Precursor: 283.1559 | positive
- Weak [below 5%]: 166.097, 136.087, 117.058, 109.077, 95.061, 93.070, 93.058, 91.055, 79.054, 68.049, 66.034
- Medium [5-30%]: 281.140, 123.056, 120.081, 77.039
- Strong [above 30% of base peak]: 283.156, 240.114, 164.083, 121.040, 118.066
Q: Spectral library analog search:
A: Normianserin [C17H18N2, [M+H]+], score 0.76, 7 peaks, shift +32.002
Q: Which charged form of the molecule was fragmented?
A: [M+H]+
Q: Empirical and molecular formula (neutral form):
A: C16H18N4O
Q: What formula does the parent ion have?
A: C16H19N4O+
Q: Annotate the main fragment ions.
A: 240.114 C14H14N3O+, 164.083 C8H10N3O+, 118.066 C8H8N+
Q: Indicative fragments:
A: 91.055 = benzyl/tropylium; 77.039 = phenyl
Q: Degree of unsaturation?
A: 10
Q: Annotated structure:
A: CN1CCc2[nH]nc(C(=O)N3Cc4ccccc4C3)c2C1
Q: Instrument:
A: Bruker timsTOF Pro 2
Q: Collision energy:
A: stepped 20/40/60 eV
Q: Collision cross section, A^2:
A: 174.0
